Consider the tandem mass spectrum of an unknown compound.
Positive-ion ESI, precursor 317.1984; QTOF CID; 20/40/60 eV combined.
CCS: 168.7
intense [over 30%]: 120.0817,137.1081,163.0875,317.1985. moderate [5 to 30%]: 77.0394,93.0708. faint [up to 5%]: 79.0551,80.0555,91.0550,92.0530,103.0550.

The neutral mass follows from [M+H]+ as 317.1984 - 1.0073 = 316.1911 Da.
Mass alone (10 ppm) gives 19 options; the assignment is C17H24N4O2, error +3.8 ppm, RDBE 8.
Annotated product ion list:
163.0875 C9H11N2O+, loss of C8H14N2O
137.1081 C8H13N2+, loss of C9H12N2O2
120.0817 C8H10N+, loss of C9H15N3O2
93.0708 C7H9+, loss of C10H16N4O2
91.0550 C7H7+, loss of C10H18N4O2
77.0394 C6H5+, loss of C11H20N4O2
Suggested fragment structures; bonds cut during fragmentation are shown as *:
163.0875 *C(=O)NCc1ccc(C)c(C)n1
137.1081 *NCc1ccc(C)c(C)n1
120.0817 *Cc1ccc(C)c(C)n1
Final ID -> Cc1ccc(CNC(=O)NCC2CC(=O)N(C3CC3)C2)nc1C | C17H24N4O2
